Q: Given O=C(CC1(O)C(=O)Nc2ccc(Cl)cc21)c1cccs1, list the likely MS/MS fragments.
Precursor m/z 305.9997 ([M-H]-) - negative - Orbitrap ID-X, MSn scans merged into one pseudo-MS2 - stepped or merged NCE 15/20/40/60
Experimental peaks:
DOMINANT [30-100%] | 41.9983 [CNO-], 151.9908 [C7H3ClNO-], 178.0063 [C9H5ClNO-], 179.9857 [C8H3ClNO2-]
INTERMEDIATE [5-30%] | 82.9957 [C4H3S-], 116.0142 [C7H2NO-]
MINOR [0-5%] | 65.9985 [C3NO-], 142.0298 [C9H4NO-], 243.9993 [C13H7ClNS-]
